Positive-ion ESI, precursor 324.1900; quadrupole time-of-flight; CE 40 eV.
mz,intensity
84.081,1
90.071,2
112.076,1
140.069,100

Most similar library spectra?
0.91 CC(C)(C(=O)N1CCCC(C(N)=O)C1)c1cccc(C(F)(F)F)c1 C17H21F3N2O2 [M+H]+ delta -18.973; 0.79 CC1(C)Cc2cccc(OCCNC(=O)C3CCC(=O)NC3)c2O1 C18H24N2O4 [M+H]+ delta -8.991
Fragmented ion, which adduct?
[M+H]+
Candidate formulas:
C14H24F3N3O2 (+2.0 ppm), C12H21N9O2 (+2.8 ppm), C14H30ClN3OS (+9.0 ppm), C13H30N3O2PS (+9.6 ppm); 24 CHNOPSFCl formulas within 10 ppm
Best-fit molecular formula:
C14H24F3N3O2
Loss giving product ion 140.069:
C9H16N2O2
Key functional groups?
amide; lactam; tertiary amine; piperazine; trifluoromethyl
Assigned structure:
CC(C)CC1C(=O)NCCN1C(=O)C(C)N(C)CC(F)(F)F
